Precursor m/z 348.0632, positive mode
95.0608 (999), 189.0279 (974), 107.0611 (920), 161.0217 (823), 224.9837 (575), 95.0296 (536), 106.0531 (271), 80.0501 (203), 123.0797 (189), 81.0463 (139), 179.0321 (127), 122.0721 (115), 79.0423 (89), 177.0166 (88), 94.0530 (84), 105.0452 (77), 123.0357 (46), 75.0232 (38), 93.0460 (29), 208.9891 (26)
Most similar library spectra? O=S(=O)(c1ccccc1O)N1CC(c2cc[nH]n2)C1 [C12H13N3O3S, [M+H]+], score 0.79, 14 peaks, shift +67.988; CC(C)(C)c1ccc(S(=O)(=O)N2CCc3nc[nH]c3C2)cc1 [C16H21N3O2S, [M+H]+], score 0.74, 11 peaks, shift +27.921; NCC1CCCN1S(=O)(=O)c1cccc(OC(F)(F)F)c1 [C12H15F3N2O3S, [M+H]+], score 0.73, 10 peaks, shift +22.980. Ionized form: [M+H]+. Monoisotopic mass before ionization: 347.0551. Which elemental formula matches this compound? C13H12F3N3O3S. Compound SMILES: O=S(=O)(c1ccc(OC(F)(F)F)cc1)N1CC(c2cc[nH]n2)C1. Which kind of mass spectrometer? Bruker timsTOF Pro 2. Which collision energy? 40 eV. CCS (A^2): 176.1.
